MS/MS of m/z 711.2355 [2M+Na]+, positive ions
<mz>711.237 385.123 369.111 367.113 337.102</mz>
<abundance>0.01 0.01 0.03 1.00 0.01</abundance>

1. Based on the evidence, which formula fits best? C15H24N2O3S2
2. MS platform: Bruker timsTOF Pro 2
3. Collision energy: 20/40/60 eV combined
4. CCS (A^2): 262.7
